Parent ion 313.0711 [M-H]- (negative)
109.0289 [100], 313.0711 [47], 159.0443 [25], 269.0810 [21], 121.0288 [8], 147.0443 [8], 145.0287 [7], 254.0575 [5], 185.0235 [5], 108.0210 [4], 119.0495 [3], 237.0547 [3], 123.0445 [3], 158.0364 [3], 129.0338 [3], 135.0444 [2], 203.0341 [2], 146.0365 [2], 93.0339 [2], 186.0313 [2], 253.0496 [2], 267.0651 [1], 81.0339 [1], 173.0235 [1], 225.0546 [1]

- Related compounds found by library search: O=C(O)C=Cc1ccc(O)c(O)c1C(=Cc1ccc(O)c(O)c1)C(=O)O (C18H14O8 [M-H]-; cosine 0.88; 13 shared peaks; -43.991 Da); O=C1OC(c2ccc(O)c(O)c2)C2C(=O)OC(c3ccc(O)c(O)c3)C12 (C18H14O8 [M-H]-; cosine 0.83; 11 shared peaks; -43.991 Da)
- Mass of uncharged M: 314.0790
- Give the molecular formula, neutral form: C17H14O6
- Compound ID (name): salvianolic acid F
- Which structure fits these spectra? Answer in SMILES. Oc1c(O)ccc(C=CC(=O)O)c1C=Cc1ccc(O)c(O)c1
- Family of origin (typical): Lamiaceae
- Instrument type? Orbitrap ID-X
- Which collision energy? NCE 20/30/60 merged
